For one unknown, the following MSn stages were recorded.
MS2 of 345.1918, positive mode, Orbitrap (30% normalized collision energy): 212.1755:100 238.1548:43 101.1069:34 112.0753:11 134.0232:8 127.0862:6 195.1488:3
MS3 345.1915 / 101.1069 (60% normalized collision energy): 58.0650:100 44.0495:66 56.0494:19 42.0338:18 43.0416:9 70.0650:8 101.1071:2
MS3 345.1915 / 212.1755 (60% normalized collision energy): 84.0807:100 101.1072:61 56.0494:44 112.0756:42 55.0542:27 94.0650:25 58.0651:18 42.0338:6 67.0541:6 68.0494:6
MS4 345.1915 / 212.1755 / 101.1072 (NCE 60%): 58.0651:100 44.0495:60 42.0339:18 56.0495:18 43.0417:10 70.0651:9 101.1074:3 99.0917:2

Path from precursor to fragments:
C18H25N4O3+, minus C13H12N2O3 gives C5H13N2+
C18H25N4O3+, minus C7H3NO2 gives C11H22N3O+, minus C6H9NO gives C5H13N2+
adduct	[M+H]+
formula	C18H24N4O3
smiles	c1c(C(=O)N2CCC(C(=O)N3CCN(C)CC3)CC2)[nH]c2ccoc12
